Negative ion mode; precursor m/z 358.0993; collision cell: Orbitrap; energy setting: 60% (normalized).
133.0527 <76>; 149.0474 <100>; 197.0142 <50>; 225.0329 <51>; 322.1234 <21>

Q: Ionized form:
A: [M+Cl]-
Q: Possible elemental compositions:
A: C15H21N3O3S (-1.4 ppm), C12H19F2N3O5 (+1.9 ppm), C7H20ClF2N7O3 (+4.6 ppm); 20 CHNOPSFCl formulas within 5 ppm
Q: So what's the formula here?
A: C15H21N3O3S
Q: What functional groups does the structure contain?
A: amide; tertiary amine; sulfonamide; benzene ring; pyrrolidine
Q: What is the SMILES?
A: C1CCCN1C1CN(S(=O)(=O)c2ccc(NC(C)=O)cc2)C1
